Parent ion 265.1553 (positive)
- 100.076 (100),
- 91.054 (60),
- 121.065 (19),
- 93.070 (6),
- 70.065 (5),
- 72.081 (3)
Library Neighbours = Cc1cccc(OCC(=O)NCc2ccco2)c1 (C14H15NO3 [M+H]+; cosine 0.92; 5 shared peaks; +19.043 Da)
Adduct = [M+H]+
Neutral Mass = 264.1474
Formula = C14H20N2O3
Smiles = COc1ccccc1CNC(=O)CN1CCOCC1
Instrument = Bruker timsTOF Pro 2
Collision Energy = 40 eV
Ccs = 166.0
